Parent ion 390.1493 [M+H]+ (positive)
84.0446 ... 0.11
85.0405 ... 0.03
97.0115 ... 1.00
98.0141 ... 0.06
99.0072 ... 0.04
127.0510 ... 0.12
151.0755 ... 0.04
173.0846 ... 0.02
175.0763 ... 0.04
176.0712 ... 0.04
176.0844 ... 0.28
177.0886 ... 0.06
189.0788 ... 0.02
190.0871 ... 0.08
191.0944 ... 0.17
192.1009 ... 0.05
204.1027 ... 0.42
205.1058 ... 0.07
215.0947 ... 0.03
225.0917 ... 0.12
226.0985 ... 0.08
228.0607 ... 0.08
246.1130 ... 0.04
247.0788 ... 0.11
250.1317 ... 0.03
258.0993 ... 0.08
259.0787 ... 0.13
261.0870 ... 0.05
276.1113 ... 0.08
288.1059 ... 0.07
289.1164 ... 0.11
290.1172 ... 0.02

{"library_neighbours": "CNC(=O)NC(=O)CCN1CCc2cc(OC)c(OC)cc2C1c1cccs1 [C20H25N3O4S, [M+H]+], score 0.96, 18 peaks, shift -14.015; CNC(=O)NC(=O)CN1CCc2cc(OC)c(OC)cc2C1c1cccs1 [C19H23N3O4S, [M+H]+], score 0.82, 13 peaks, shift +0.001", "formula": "C19H23N3O4S", "fragments": "204.1027 C12H14NO2+, 191.0944 C11H13NO2+, 97.0115 C5H5S+", "rdbe": "10", "groups": "amide, imide, methoxy, tertiary amine, urea, benzene ring, thiophene", "name": "{3-[6,7-dimethoxy-1-(thiophen-2-yl)-1,2,3,4-tetrahydroisoquinolin-2-yl]propanoyl}urea", "smiles": "COc1cc2c(cc1OC)C(c1cccs1)N(CCC(=O)NC(N)=O)CC2", "instrument": "Bruker timsTOF Pro 2", "collision_energy": "40 eV", "ccs": "194.5"}
